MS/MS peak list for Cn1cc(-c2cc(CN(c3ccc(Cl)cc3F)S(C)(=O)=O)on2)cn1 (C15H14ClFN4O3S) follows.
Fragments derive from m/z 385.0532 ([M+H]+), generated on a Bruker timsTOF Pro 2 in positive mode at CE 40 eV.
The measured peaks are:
107.0605 : 80, 108.0560 : 842 C5H6N3+, 149.0587 : 51, 150.0666 : 371 C7H8N3O+, 163.0740 : 63, 177.0764 : 64 C8H9N4O+, 236.0386 : 45, 305.0608 : 999 C14H11ClFN4O+
